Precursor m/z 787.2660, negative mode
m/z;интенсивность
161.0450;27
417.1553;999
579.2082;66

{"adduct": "[M+HCOO]-", "formula": "C34H46O18", "precursor_ion": "C35H47O20-", "class": "Lignans, neolignans and related compounds > Lignan glycosides", "groups": "alcohol; methoxy; glycoside; benzene ring", "smiles": "COc1cc(C2OCC3C(c4cc(OC)c(OC5OC(CO)C(O)C(O)C5O)c(OC)c4)OCC23)cc(OC)c1OC1OC(CO)C(O)C(O)C1O", "name": "Liriodendrin", "instrument": "Orbitrap ID-X", "collision_energy": "NCE 20"}
